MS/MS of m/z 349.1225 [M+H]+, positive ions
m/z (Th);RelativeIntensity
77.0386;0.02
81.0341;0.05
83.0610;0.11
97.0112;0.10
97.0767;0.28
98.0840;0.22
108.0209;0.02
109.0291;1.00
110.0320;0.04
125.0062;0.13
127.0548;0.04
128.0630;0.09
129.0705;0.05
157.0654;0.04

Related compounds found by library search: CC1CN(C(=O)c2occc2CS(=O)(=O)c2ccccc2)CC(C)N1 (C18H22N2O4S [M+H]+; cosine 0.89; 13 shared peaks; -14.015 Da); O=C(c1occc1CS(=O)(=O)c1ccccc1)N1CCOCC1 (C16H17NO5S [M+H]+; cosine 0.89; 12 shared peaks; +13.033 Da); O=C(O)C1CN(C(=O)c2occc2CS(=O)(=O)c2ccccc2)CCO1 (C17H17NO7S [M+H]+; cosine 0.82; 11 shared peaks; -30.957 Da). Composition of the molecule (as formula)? C17H20N2O4S. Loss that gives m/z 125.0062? C11H16N2O3. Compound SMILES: CC1CN(C(=O)c2occc2CS(=O)(=O)c2ccccc2)CCN1. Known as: 1-{3-[(benzenesulfonyl)methyl]furan-2-carbonyl}-3-methylpiperazine. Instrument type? Bruker timsTOF Pro 2. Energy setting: 60 eV. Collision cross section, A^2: 176.2.
